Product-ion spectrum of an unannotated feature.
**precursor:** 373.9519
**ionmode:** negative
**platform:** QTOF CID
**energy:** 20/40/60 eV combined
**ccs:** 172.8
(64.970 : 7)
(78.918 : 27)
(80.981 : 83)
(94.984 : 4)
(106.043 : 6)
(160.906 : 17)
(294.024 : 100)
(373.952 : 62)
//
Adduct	[M-H]-
Formula	C13H14BrNO3S2
Smiles	COc1ccccc1CCNS(=O)(=O)c1ccc(Br)s1
